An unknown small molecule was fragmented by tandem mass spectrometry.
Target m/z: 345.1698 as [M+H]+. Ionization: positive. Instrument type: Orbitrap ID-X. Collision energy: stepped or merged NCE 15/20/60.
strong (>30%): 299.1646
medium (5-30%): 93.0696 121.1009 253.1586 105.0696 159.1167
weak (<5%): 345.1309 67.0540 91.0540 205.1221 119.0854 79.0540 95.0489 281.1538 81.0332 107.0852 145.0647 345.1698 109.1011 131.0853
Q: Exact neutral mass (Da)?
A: 344.1624
Q: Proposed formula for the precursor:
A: C20H25O5+
Q: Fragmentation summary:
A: 299.1646 C19H23O3+; 253.1586 C18H21O+; 121.1009 C9H13+; 105.0696 C8H9+; 93.0696 C7H9+
Q: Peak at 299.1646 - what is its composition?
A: C19H23O3+
Q: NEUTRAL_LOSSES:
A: CH2O2 (formic acid (or H2O + CO)) to 299.1646
Q: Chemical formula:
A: C20H24O5
Q: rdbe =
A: 9
Q: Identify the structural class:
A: Lactones / Delta valerolactones
Q: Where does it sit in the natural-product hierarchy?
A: Terpenoids > Diterpenoids
Q: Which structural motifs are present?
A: lactone; furan
Q: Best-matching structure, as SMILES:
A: CC1CCC2(C)C3(C)CCC2(OC3=O)C12CC(c1ccoc1)OC2=O
Q: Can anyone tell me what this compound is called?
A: Isochiliolide lactone
Q: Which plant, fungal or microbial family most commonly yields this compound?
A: Asteraceae
